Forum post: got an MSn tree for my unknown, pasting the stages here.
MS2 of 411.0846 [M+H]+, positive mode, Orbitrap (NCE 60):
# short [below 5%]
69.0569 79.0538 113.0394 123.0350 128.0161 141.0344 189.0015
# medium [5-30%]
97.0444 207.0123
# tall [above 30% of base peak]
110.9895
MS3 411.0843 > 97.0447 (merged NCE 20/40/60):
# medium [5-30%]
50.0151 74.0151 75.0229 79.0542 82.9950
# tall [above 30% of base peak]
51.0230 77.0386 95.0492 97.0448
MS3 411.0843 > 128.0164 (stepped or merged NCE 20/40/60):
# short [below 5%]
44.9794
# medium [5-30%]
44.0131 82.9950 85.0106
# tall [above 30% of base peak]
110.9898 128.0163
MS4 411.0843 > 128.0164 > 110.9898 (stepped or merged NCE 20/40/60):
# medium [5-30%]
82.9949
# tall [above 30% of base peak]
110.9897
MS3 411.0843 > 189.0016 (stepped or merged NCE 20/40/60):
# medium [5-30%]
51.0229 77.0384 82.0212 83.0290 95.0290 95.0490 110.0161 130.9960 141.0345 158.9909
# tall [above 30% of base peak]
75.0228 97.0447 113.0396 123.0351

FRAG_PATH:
C18H20FN2O4S2+ -(C12H14N2O4S2)-> C6H6F+
C18H20FN2O4S2+ -(C13H14FNO3S)-> C5H6NOS+ -(H3N)-> C5H3OS+
C18H20FN2O4S2+ -(C11H14N2OS)-> C7H6FO3S+
Predicted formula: C18H19FN2O4S2. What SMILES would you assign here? COc1ccc(F)cc1S(=O)(=O)N1CC2CC1CC2NC(=O)c1cccs1.
